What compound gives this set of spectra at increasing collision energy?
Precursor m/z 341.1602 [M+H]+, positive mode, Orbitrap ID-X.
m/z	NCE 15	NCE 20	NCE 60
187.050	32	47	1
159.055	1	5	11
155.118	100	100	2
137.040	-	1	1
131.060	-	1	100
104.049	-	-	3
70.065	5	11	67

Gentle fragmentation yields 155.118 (C8H15N2O+) as the main ion, while stronger fragmentation makes 131.060 (C8H7N2+) the main ion.
Question: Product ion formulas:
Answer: 187.050 C10H7N2O2+, 159.055 C9H7N2O+, 155.118 C8H15N2O+, 131.060 C8H7N2+, 70.065 C4H8N+
Question: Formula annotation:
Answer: C18H20N4O3
Question: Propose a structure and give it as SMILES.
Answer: O=C(NC1CC1)C1CCCN1C(=O)Cn1c(=O)cnc2ccccc21
